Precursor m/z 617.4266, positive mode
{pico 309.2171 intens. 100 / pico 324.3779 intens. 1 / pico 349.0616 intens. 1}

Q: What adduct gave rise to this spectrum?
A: [2M+H]+
Q: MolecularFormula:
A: C17H28N2O3
Q: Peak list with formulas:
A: 309.2171 C17H29N2O3+
Q: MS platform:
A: Bruker timsTOF Pro 2
Q: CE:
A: 40 eV
Q: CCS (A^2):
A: 253.0
